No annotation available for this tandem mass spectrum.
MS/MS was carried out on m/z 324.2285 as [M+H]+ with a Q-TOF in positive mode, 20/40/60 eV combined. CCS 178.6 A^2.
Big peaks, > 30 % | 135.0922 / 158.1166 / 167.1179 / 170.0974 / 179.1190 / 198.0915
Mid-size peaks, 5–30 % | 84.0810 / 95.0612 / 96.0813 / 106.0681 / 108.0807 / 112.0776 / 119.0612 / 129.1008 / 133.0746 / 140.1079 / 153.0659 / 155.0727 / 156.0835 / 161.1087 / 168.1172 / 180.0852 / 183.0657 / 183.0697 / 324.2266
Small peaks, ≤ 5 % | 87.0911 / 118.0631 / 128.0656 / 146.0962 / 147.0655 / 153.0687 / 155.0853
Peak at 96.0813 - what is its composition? C6H10N+. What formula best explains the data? C17H29N3O3. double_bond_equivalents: 5. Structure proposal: CCOC1CC(O)(CNCC2CCCOC2c2cnn(C)c2)C1.
